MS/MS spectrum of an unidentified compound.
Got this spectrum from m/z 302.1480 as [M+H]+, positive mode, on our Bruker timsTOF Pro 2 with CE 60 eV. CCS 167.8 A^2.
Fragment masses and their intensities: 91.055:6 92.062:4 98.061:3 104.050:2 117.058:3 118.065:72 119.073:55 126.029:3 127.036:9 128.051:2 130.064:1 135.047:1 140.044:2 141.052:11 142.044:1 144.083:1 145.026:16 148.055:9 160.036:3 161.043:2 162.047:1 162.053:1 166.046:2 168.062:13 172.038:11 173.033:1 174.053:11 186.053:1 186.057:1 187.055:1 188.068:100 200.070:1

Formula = C14H18F3N3O
Smiles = FC(F)(F)c1ccc(N2CCN(C(=O)C(C)N)CC2)cc1
Name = 2-amino-1-{4-[4-(trifluoromethyl)phenyl]piperazin-1-yl}propan-1-one
